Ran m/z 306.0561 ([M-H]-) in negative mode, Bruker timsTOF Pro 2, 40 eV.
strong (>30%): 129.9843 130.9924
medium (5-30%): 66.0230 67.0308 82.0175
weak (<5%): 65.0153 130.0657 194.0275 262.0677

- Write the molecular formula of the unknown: C13H13N3O4S
- Assigned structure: O=C(O)CC1CN(S(=O)(=O)c2cn[nH]c2)c2ccccc21
